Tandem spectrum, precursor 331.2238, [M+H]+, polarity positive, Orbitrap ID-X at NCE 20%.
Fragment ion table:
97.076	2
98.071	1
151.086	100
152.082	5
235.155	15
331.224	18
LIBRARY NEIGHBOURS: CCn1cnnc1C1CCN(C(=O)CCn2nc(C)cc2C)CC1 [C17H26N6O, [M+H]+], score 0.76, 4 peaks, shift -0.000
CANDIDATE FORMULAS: C17H34N2S2 (+0.6 ppm), C17H26N6O (-0.9 ppm), C22H28F2 (+1.9 ppm), C12H26F4N6 (+3.1 ppm), C14H27FN6O2 (-4.3 ppm); 8 CHNOPSFCl formulas within 5 ppm
FORMULA: C17H26N6O
FRAGMENTS: 235.155 C12H19N4O+, 152.082 C7H10N3O+, 151.086 C8H11N2O+
NAME: 3-(3,5-DIMETHYL-1H-PYRAZOL-1-YL)-1-[2-(4-ETHYL-4H-1,2,4-TRIAZOL-3-YL)PIPERIDIN-1-YL]PROPAN-1-ONE
SMILES: CCn1cnnc1C1CCCCN1C(=O)CCn1nc(C)cc1C
